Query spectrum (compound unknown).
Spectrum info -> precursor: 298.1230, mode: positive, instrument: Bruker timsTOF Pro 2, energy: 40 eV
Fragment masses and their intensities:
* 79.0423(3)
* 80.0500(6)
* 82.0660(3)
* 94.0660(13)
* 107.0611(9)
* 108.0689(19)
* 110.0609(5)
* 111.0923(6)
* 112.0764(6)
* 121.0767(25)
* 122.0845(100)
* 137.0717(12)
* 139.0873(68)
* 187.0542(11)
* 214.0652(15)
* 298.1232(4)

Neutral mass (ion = [M+H]+): 298.1230 - 1.0073 = 297.1157 Da.
31 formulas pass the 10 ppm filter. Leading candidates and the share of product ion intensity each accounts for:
C11H13F2N7O +2.6 ppm, 100%
C13H19N3O3S +3.4 ppm, 100%
C14H12FN7 +6.4 ppm, 100%
C14H20NO4P +9.2 ppm, 98%
Spectrum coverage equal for C13H19N3O3S and C14H12FN7. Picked C13H19N3O3S, +3.4 ppm, RDBE 6.
Identify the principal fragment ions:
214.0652 C8H12N3O2S+, loss of C5H8O
187.0542 C7H11N2O2S+, loss of C6H9NO
122.0845 C7H10N2+, loss of C6H10NO3S
121.0767 C7H9N2+, loss of C6H11NO3S
112.0764 C6H10NO+, loss of C7H10N2O2S
108.0689 C6H8N2+, loss of C7H12NO3S
107.0611 C6H7N2+, loss of C7H13NO3S
94.0660 C6H8N+, loss of C7H12N2O3S
80.0500 C5H6N+, loss of C8H14N2O3S
Likely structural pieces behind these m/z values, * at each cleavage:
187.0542 *S(=O)(=O)c1ccc(N(C)C)nc1
122.0845 *c1ccc(N(C)C)nc1
121.0767 *c1ccc(N(C)C)nc1
112.0764 *N1CC(O)C2(CC2)C1
Structure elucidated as C12(CC1)CN(S(=O)(=O)c1ccc(N(C)C)nc1)CC2O; its formula is C13H19N3O3S.
